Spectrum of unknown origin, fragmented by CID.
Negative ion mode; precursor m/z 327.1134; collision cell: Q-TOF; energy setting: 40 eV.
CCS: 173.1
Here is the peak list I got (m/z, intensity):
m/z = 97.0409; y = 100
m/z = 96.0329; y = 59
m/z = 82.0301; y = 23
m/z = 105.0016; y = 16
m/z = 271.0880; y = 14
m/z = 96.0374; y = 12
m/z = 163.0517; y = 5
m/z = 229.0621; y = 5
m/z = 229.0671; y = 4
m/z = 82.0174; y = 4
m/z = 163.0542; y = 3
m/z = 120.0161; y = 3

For [M-H]- the neutral molecule weighs 327.1134 + 1.0073 = 328.1207.
Within 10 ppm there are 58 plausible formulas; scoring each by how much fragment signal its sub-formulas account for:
C11H14F2N8O2 -0.3 ppm, 100%
C13H20N4O4S +0.5 ppm, 98%
C12H18FN6O2P -1.9 ppm, 100%
Fragment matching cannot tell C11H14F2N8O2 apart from C13H20N4O4S; the correct formula is C13H20N4O4S (+0.5 ppm, RDBE 6).
What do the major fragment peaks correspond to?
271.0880 C10H15N4O3S-, loss of C3H4O
229.0671 C9H13N2O3S-, loss of C4H6N2O
163.0517 C8H7N2O2-, loss of C5H12N2O2S
105.0016 C3H5O2S-, loss of C10H14N4O2
97.0409 C4H5N2O-, loss of C9H14N2O3S
96.0329 C4H4N2O-, loss of C9H15N2O3S
82.0301 C4H4NO-, loss of C9H15N3O3S
Substructure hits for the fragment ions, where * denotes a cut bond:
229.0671 *C(=O)CN1CCN(S(=O)(=O)C2CC2)CC1
105.0016 *S(=O)(=O)C1CC1
97.0409 *Nc1cc(C)on1
96.0329 *Nc1cc(C)on1
Our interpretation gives 2-[4-(cyclopropanesulfonyl)piperazin-1-yl]-N-(5-methyl-1,2-oxazol-3-yl)acetamide (C13H20N4O4S): C1CC1S(=O)(=O)N1CCN(CC(=O)Nc2cc(C)on2)CC1
